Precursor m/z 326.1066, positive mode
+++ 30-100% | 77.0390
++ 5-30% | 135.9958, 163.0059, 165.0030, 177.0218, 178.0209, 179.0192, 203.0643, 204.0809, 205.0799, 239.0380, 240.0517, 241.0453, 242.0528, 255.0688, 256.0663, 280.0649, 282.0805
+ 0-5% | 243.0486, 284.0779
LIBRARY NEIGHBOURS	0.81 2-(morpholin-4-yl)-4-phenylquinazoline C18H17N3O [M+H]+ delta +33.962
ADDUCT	[M+H]+
CANDIDATE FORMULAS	C18H16ClN3O (+3.5 ppm), C10H20ClN5O3S (+5.5 ppm), C21H12FN3 (-6.8 ppm); 55 CHNOPSFCl formulas within 10 ppm
FORMULA	C18H16ClN3O
FRAGMENTS	282.0805 C16H13ClN3+; 280.0649 C16H11ClN3+; 239.0380 C14H8ClN2+; 163.0059 C8H4ClN2+; 77.0390 C6H5+
GROUPS	benzene ring, morpholine, pyrimidine, aryl chloride
SMILES	Clc1ccc2nc(N3CCOCC3)nc(-c3ccccc3)c2c1
INSTRUMENT	Bruker timsTOF Pro 2
COLLISION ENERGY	60 eV
CCS	179.0
